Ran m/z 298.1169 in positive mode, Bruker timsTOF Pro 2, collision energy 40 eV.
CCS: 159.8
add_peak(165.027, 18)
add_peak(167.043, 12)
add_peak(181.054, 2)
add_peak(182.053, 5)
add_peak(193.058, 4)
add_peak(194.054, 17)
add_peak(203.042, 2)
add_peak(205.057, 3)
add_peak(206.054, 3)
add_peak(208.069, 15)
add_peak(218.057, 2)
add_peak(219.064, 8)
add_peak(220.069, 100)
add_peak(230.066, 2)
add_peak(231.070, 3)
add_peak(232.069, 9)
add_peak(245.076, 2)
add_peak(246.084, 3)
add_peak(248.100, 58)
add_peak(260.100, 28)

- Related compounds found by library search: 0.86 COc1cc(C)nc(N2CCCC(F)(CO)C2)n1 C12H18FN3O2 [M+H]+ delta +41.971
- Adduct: [M+H]+
- What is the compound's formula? C14H14F3N3O
- Write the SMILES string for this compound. OCC1(F)CCCN(c2cnc3cc(F)c(F)cc3n2)C1
- Structure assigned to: [1-(6,7-difluoroquinoxalin-2-yl)-3-fluoropiperidin-3-yl]methanol
